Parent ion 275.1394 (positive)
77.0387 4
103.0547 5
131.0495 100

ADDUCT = [M+H]+
NEUTRAL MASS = 274.1317
FORMULA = C15H18N2O3
FRAGMENTS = 131.0495 C9H7O+; 103.0547 C8H7+; 77.0387 C6H5+
SMILES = c12ccccc1oc(CN1CCN(CC(=O)O)CC1)c2
INSTRUMENT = Bruker timsTOF Pro 2
COLLISION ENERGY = 40 eV
CCS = 165.5
